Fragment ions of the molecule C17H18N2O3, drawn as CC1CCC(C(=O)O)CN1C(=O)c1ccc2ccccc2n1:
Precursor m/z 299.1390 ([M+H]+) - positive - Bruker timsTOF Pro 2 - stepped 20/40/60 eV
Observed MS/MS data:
strong (>30%): 128.0503 299.1390
medium (5-30%): 101.0392 156.0452 174.0560
weak (<5%): 281.1292 146.0610 126.0923
